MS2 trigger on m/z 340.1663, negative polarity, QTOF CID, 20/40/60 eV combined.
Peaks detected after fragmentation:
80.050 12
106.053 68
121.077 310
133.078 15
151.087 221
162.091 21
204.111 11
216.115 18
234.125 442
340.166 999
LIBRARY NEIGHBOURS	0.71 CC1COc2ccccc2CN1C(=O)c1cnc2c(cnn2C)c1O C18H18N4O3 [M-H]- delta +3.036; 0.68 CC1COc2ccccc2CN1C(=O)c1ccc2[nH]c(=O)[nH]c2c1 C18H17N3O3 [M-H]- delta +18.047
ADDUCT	[M-H]-
NEUTRAL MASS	341.1739
FORMULA	C19H23N3O3
FRAGMENTS	234.125 C12H16N3O2-; 151.087 C8H11N2O-; 121.077 C7H9N2-
GROUPS	amide, benzene ring, pyrazole
SMILES	CC1CN(C(=O)c2c[nH]nc2C2CCOCC2)Cc2ccccc2O1
NAME	2-methyl-4-[3-(oxan-4-yl)-1H-pyrazole-4-carbonyl]-2,3,4,5-tetrahydro-1,4-benzoxazepine
